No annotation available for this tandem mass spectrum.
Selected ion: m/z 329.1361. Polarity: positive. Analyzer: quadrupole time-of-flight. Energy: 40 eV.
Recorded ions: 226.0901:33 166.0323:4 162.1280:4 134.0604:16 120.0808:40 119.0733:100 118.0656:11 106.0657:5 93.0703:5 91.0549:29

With [M+H]+ as the ion type, we get M = 329.1361 - 1.0073 = 328.1288.
57 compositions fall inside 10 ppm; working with C15H24N2O2S2 (+2.8 ppm; RDBE 5).
Peak-by-peak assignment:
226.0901 C11H16NO2S+, loss of C4H9NS
166.0323 C8H8NOS+, loss of C7H17NOS
162.1280 C11H16N+, loss of C4H9NO2S2
120.0808 C8H10N+, loss of C7H15NO2S2
119.0733 C8H9N+, loss of C7H16NO2S2
118.0656 C8H8N+, loss of C7H17NO2S2
106.0657 C7H8N+, loss of C8H17NO2S2
93.0703 C7H9+, loss of C8H16N2O2S2
91.0549 C7H7+, loss of C8H18N2O2S2; benzyl/tropylium
Product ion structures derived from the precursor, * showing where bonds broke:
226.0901 *Cc1ccc(C)c(NS(=O)(=O)CCC)c1
120.0808 *Cc1ccc(C)c(N*)c1
119.0733 *Cc1ccc(C)c(N*)c1
118.0656 *Cc1ccc(C)c(N*)c1
Confirmed: CCCS(=O)(=O)Nc1cc(CN2CCSCC2)ccc1C (C15H24N2O2S2).
